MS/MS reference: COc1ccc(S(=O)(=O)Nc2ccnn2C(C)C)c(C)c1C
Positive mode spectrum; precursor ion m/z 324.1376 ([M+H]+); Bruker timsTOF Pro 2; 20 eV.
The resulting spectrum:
324.1388 23.4%
282.0920 100.0%
218.1295 5.8%
216.1140 10.5%
199.0431 17.6%
136.0890 6.0%
135.0813 2.9%
CCS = 176.1
